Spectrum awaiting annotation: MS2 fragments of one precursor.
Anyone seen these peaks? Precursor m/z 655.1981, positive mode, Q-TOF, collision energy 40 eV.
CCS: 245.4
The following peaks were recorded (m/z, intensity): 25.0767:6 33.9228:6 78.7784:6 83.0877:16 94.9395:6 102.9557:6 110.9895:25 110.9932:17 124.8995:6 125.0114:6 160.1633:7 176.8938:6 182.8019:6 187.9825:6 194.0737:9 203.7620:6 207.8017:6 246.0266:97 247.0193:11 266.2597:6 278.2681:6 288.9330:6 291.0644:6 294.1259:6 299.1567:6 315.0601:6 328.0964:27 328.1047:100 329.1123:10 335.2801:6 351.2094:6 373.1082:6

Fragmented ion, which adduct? [2M+H]+. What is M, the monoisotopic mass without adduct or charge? 327.0963. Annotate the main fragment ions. 328.1047 C15H22NO3S2+, 246.0266 C9H12NO3S2+, 110.9895 C5H3OS+. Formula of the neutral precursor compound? C15H21NO3S2. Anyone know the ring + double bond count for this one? 6. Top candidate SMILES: O=C(c1ccsc1)N(C1CCCCC1)C1CCS(=O)(=O)C1.
